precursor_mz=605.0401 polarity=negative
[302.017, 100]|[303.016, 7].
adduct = [2M-H]-
formula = C11H13NO5S2
instrument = Bruker timsTOF Pro 2
collision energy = 20 eV
ccs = 222.6
